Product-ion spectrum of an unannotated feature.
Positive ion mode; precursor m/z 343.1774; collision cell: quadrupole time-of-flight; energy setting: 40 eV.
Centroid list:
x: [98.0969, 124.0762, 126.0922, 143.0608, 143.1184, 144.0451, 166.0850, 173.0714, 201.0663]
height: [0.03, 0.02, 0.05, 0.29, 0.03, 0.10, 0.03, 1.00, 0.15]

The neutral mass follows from [M+H]+ as 343.1774 - 1.0073 = 342.1701 Da.
10 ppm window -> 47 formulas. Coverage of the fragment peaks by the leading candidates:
C11H22N10OS +0.7 ppm, 100%
C18H22N4O3 +2.7 ppm, 100%
C16H19FN8 -4.5 ppm, 91%
C18H22F4N2 -5.2 ppm, 94%
C13H20F2N8O -7.9 ppm, 100%
Result: C18H22N4O3 (+2.7 ppm, RDBE 10). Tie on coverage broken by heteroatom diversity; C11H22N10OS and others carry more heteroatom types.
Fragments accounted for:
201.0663 C11H9N2O2+, loss of C7H14N2O
173.0714 C10H9N2O+, loss of C8H14N2O2
144.0451 C9H6NO+, loss of C9H17N3O2
143.0608 C9H7N2+, loss of C9H16N2O3
126.0922 C7H12NO+, loss of C11H11N3O2
For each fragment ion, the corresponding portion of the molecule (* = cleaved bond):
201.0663 *C(=O)Cn1cnc2c(C)cccc2c1=O
173.0714 *Cn1cnc2c(C)cccc2c1=O
Thus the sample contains 6-methyl-1-[2-(8-methyl-4-oxo-3,4-dihydroquinazolin-3-yl)acetyl]piperidine-3-carboxamide (C18H22N4O3), drawn as Cc1cccc2c(=O)n(CC(=O)N3CC(C(N)=O)CCC3C)cnc12.
